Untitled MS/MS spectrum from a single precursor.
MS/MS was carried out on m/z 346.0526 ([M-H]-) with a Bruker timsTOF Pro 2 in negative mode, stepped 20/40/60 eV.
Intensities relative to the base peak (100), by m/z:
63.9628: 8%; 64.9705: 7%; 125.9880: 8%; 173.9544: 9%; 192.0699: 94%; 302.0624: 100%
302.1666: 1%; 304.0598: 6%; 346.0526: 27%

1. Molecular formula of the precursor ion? C14H17ClNO5S-
2. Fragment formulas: 302.0624 C13H17ClNO3S-, 192.0699 C7H14NO3S-, 173.9544 C6H3ClO2S-, 64.9705 HO2S-, 63.9628 O2S-
3. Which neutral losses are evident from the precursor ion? CO2 (carbon dioxide) to 302.0624
4. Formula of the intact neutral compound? C14H18ClNO5S
5. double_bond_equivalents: 6
6. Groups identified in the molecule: carboxylic acid, sulfonamide, benzene ring, aryl chloride
7. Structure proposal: S(=O)(=O)(c1cc(Cl)cc(C(=O)O)c1)N1CCC(C)OC(C)C1
